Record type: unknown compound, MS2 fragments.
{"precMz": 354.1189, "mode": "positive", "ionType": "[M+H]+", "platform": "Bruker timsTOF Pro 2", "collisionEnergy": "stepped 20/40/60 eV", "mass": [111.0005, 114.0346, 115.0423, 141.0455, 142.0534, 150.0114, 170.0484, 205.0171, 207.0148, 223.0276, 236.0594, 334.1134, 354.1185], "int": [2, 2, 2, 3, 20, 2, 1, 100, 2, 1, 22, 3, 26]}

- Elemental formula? C17H18ClF2N3O
- Chemical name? 1-(2-chlorophenyl)-N-(4,4-difluorocyclohexyl)-N-methyl-1H-pyrazole-3-carboxamide
- Best-matching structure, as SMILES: CN(C(=O)c1ccn(-c2ccccc2Cl)n1)C1CCC(F)(F)CC1
